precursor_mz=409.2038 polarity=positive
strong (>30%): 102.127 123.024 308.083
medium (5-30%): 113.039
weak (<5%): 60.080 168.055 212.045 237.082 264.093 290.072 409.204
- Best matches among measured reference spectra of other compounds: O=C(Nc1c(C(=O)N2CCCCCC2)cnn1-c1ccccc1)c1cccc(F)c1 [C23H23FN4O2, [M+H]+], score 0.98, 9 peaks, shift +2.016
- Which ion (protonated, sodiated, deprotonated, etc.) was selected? [M+H]+
- Monoisotopic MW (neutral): 408.1962
- Possible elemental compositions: C20H34F2O2S2 (-0.7 ppm), C23H25FN4O2 (+0.9 ppm), C16H33N4O4PS (+1.3 ppm), C11H28F3N8O3P (-2.2 ppm); 54 CHNOPSFCl formulas within 5 ppm
- Molecular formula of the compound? C23H25FN4O2
- Formula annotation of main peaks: 308.083 C17H11FN3O2+, 264.093 C16H11FN3+, 123.024 C7H4FO+, 102.127 C6H16N+
- Give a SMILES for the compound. C(=O)(Nc1c(C(=O)N(CCC)CCC)cnn1-c1ccccc1)c1cccc(F)c1
- Which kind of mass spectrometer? Orbitrap ID-X
- Energy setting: stepped or merged NCE 15/20/60
